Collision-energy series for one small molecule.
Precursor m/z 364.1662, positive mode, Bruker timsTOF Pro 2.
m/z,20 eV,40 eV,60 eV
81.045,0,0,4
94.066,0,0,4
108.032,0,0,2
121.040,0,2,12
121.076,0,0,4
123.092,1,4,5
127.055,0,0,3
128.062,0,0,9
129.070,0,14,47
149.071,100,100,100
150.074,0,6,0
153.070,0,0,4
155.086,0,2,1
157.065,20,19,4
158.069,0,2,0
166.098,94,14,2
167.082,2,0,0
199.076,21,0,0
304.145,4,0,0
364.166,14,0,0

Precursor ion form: [M+H]+. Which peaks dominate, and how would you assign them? 199.076 C13H11O2+; 166.098 C8H12N3O+; 149.071 C8H9N2O+; 129.070 C10H9+; 121.040 C6H5N2O+. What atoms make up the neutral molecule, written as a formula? C21H21N3O3. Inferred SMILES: O=C(O)CC(NC(=O)c1cnn2c1CCCC2)c1ccc2ccccc2c1. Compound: (3S)-3-(naphthalen-2-yl)-3-({4H,5H,6H,7H-pyrazolo[1,5-a]pyridin-3-yl}formamido)propanoic acid.
